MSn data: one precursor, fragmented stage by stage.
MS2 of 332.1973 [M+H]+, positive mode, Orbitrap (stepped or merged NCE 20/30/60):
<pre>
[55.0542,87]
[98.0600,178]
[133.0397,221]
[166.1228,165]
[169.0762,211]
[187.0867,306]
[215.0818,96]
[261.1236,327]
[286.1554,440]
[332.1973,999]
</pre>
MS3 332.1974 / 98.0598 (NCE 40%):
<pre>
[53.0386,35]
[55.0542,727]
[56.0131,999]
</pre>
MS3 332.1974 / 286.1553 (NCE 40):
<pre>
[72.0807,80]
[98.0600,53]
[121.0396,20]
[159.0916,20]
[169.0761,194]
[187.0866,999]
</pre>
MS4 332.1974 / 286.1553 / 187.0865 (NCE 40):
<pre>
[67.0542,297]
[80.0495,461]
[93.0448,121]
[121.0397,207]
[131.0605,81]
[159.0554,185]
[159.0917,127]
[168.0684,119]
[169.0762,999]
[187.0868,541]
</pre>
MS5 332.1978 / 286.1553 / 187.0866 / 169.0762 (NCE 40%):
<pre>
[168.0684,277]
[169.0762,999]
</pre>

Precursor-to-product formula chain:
C18H26N3O3+, minus C13H18N2O2 gives C5H8NO+
C18H26N3O3+, minus C2H6O gives C16H20N3O2+, minus C5H9NO gives C11H11N2O+, minus H2O gives C11H9N2+
1. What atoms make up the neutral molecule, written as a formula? C18H25N3O3
2. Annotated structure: CCOC(=O)c1cccnc1N1CCC(C(=O)N2CCCC2)CC1
